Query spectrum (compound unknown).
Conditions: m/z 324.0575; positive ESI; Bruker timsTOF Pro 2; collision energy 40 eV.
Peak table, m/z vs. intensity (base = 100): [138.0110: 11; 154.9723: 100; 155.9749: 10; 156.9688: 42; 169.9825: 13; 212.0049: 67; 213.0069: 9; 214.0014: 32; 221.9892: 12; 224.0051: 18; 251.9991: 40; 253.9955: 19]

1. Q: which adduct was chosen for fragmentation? [M+H]+
2. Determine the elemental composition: C14H14ClN3O2S
3. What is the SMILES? O=C(COCC1CC1)Nc1nsc(-c2ccccc2Cl)n1
